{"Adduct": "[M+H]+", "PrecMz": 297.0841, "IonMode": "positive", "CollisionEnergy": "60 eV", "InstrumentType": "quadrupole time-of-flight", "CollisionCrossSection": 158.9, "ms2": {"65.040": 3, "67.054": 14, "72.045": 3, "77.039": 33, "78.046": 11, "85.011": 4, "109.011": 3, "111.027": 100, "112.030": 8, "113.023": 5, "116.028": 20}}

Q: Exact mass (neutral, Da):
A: 296.0766
Q: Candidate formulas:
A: C11H15ClF6 (+0.6 ppm), C12H16N4OS2 (+0.9 ppm), C11H20O5S2 (+5.4 ppm), C12H13FN4O2S (+8.4 ppm), C16H12N2O4 (-9.7 ppm); 53 CHNOPSFCl formulas within 10 ppm
Q: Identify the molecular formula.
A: C12H16N4OS2
Q: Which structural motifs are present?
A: amide; thioether; thiophene
Q: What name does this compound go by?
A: 3-({5-methyl-4-[2-(thiophen-2-yl)ethyl]-4H-1,2,4-triazol-3-yl}sulfanyl)propanamide
Q: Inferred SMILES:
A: Cc1nnc(SCCC(N)=O)n1CCc1cccs1
